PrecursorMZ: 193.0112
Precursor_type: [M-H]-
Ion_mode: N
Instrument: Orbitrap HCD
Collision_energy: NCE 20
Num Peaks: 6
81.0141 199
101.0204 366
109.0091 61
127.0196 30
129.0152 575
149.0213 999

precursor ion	C7H4F3O3-
fragments	149.0213 C6H4F3O-, 129.0152 C6H3F2O-, 109.0091 C6H2FO-, 101.0204 C5H3F2-
formula	C7H5F3O3
rdbe	4
smiles	O=C(O)Cc1cc(C(F)(F)F)co1
